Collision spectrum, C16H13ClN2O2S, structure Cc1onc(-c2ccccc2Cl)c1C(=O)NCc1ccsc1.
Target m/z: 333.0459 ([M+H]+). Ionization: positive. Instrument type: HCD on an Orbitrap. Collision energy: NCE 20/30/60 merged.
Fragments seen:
MZ | I
43.018 | 4
79.021 | 2
97.010 | 100
110.989 | 9
150.010 | 5
178.005 | 44
220.016 | 66
232.968 | 2
249.042 | 5
333.046 | 8
